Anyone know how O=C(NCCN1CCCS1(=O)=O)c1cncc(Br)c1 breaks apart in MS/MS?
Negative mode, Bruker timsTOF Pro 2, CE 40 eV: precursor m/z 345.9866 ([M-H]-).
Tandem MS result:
tall [> 30 %]: 91.9816 [CH2NO2S-] 120.0120 [C3H6NO2S-]
medium [5–30 %]: 78.9193 [Br-]
short [≤ 5 %]: 64.9707 [HO2S-] 155.9444 [C5H3BrN-]
